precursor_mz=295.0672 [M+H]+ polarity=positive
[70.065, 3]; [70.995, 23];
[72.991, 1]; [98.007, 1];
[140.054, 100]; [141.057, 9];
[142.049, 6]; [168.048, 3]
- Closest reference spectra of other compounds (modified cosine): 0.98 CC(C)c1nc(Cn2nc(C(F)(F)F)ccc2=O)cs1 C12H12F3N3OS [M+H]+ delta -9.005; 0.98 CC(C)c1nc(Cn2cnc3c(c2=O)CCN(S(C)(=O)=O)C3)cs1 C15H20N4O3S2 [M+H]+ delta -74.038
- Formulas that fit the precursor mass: C8H14ClF3N2O4 (+1.7 ppm), C14H15ClN2OS (+1.9 ppm), C10H19N2O2PS2 (-9.0 ppm); 62 CHNOPSFCl formulas within 10 ppm
- Molecular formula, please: C14H15ClN2OS
- Detected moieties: amide, benzene ring, thiazole, aryl chloride
- Write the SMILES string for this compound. CC(C)c1nc(CC(=O)Nc2cccc(Cl)c2)cs1
- Which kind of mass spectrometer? Bruker timsTOF Pro 2
- Collision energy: 40 eV
- Collision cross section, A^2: 171.2
